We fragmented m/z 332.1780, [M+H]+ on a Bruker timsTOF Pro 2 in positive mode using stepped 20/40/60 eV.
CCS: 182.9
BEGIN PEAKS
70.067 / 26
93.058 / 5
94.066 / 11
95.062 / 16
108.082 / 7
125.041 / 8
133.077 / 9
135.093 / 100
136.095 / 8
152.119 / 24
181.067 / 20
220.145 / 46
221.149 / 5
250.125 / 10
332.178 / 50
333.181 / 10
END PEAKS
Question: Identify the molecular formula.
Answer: C18H22FN3O2
Question: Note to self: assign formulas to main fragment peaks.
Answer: 250.125 C14H17FNO2+; 181.067 C10H10FO2+; 125.041 C7H6FO+; 70.067 C4H8N+
Question: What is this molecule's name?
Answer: 4-(4-fluorophenoxy)-1-[2-(1-methyl-1H-pyrazol-4-yl)pyrrolidin-1-yl]butan-1-one
Question: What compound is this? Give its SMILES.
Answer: Cn1cc(C2CCCN2C(=O)CCCOc2ccc(F)cc2)cn1
